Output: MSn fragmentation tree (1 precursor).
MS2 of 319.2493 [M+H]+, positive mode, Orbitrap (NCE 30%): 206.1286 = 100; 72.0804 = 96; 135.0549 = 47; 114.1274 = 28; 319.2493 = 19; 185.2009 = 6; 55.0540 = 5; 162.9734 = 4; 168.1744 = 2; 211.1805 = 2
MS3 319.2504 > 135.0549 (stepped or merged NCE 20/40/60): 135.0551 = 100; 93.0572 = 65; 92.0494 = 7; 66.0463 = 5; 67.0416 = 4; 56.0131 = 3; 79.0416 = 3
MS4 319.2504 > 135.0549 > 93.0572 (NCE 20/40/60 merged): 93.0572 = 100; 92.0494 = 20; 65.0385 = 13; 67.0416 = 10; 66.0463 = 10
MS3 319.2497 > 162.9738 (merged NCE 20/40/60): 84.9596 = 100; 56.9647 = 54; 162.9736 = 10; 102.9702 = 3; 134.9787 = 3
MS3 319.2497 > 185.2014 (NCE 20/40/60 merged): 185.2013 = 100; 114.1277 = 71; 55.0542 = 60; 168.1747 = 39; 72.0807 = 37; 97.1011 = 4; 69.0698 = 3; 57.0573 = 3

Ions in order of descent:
C18H31N4O+ -(C11H24N2)-> C7H7N2O+ -(CNO)-> C6H7N+
C18H31N4O+ -(C7H6N2O)-> C11H25N2+
formula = C18H30N4O
smiles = CC1CC(C)CN(C(C)(C)CNC(=O)NCc2cccnc2)C1
